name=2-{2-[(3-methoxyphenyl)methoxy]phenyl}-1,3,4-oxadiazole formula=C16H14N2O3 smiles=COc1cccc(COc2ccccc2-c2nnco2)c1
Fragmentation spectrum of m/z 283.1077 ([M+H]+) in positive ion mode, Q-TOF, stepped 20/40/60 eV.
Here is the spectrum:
Big peaks (30-100%): 121.065 | Mid-size peaks (5-30%): 77.039; 78.046; 91.054 | Small peaks (0-5%): 65.039; 106.042
